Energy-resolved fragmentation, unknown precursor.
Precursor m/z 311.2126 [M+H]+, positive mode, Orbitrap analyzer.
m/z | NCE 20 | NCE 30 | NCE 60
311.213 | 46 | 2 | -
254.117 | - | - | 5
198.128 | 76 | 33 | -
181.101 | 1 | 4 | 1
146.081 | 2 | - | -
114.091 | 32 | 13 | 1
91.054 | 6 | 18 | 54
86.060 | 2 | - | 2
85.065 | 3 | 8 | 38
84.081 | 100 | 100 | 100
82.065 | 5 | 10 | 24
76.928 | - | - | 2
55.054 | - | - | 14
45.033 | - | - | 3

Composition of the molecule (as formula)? C20H26N2O
Propose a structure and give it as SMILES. COC1CNCCC1N(Cc1ccccc1)Cc1ccccc1
